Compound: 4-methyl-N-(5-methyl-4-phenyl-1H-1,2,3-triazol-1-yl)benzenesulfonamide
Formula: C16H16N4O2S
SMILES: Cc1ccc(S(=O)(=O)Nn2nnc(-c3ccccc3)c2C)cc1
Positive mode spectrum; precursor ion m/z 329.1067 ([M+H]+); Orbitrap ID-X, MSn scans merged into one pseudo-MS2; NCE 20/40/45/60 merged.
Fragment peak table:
Product m/z: 51.0229, 77.0385, 91.0541, 95.0491, 103.0541, 104.0493, 105.0447, 115.0541, 117.0697, 173.0822, 174.0900, 329.1067
RA: 0.49, 0.54, 0.06, 0.26, 1.00, 0.06, 0.11, 0.06, 0.05, 0.08, 0.43, 0.75
ann: -, C6H5+, C7H7+, -, -, -, -, -, -, C9H9N4+, C9H10N4+, C16H17N4O2S+
